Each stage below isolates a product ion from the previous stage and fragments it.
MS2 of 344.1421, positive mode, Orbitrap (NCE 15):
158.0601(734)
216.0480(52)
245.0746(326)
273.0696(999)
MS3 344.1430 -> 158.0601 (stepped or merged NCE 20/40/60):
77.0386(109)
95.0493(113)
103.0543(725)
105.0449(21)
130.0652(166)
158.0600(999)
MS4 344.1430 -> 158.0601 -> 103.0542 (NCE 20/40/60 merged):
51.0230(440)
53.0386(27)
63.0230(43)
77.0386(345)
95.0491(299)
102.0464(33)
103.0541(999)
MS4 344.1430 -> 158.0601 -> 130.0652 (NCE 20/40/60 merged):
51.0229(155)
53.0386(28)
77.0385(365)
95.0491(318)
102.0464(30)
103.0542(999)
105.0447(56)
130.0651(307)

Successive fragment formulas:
C18H22N3O2S+ -(C8H14N2OS)-> C10H8NO+ -(C2HNO)-> C8H7+
C18H22N3O2S+ -(C8H14N2OS)-> C10H8NO+ -(CO)-> C9H8N+
Question: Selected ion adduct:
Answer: [M+H]+
Question: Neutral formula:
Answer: C18H21N3O2S
Question: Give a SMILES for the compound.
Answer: Cc1cccc2cc(C(=O)N3CSCC3C(=O)NCC3CC3)[nH]c12
